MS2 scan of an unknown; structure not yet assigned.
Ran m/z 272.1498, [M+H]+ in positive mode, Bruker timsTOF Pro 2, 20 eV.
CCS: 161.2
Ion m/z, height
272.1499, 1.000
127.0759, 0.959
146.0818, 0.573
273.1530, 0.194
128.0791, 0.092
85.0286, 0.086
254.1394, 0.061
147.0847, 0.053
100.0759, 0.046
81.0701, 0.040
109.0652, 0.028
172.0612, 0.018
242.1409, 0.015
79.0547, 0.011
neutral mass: 271.1420
precursor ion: C13H22NO5+
fragments: 254.1394 C13H20NO4+; 146.0818 C6H12NO3+; 127.0759 C7H11O2+; 100.0759 C5H10NO+; 85.0286 C4H5O2+; 81.0701 C6H9+
neutral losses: H2O (water) to 254.1394
formula: C13H21NO5
rdbe: 4
groups: carboxylic acid; amide; methoxy; pyrrolidine
smiles: COC1(C(=O)O)CCN(C(=O)CCC2CCCO2)C1
